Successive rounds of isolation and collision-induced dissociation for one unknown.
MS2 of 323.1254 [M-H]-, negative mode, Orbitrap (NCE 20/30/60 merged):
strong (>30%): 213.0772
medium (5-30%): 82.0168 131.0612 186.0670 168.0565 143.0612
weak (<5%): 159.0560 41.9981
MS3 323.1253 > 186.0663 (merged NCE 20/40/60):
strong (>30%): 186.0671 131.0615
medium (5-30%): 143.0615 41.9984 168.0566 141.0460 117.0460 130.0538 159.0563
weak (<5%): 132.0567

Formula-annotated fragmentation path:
C16H15N6O2- -(C6H7N3O)-> C10H8N3O-
{"formula": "C16H16N6O2", "smiles": "Cc1noc(CCN2CC(O)=C(c3nc4ccccc4[nH]3)C2=N)n1"}
